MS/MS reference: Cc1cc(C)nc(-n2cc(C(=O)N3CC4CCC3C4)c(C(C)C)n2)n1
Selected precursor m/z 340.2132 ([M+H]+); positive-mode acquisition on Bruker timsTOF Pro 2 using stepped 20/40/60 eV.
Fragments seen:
79.0544	6 [C6H7+]
80.0499	4 [C5H6N+]
81.0701	12 [C6H9+]
107.0611	15 [C6H7N2+]
124.0764	4 [C7H10NO+]
174.0668	3
175.0999	5 [C9H11N4+]
176.1186	4 [C10H14N3+]
201.0775	6 [C10H9N4O+]
215.1294	8 [C12H15N4+]
217.1448	7 [C12H17N4+]
243.1245	26 [C13H15N4O+]
298.1658	2 [C16H20N5O+]
340.2136	100 [C19H26N5O+]
CCS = 186.3
